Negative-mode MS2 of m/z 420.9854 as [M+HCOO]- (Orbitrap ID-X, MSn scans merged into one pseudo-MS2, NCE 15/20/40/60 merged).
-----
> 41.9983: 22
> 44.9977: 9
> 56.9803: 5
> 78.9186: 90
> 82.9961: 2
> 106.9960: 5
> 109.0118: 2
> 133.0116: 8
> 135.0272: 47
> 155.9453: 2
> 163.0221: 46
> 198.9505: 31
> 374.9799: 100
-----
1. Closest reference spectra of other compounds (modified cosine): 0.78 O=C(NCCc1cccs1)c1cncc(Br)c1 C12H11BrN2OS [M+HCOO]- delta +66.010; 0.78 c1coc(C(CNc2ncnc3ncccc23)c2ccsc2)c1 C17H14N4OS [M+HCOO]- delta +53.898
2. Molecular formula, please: C16H13BrN2O2S
3. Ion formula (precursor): C17H14BrN2O4S-
4. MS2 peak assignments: 374.9799 C16H12BrN2O2S-; 198.9505 C6H4BrN2O-; 163.0221 C9H7OS-; 135.0272 C8H7S-; 133.0116 C8H5S-; 106.9960 C6H3S-; 78.9186 Br-; 41.9983 CNO-
5. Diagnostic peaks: 78.9186 = bromide; 41.9983 = cyanate
6. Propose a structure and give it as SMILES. O=C(NCC(c1ccsc1)c1ccco1)c1cncc(Br)c1
